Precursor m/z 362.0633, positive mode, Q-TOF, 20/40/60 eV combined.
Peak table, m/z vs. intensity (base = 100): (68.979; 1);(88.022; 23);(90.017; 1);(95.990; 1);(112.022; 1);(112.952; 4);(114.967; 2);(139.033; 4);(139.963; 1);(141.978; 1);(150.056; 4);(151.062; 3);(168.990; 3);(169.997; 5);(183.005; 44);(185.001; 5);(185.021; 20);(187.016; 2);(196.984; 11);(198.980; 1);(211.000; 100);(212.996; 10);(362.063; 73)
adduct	[M+H]+
formula	C16H15N3O3S2
groups	amide; benzene ring; thiophene; thiazole
smiles	CN(C)c1nc2sc(C(=O)Nc3ccc4c(c3)OCCO4)cc2s1
